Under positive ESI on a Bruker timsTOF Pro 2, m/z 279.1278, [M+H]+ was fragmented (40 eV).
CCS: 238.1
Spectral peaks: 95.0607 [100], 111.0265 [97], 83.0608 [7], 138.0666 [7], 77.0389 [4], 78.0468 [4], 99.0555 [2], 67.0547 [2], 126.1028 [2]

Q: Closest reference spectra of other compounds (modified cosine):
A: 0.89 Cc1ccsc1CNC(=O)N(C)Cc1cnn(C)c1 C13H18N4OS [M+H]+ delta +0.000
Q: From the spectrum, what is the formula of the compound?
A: C13H18N4OS
Q: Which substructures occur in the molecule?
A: urea; thiophene; pyrazole
Q: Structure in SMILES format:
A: C(c1cnn(C)c1)N(C)C(=O)NCc1ccc(C)s1
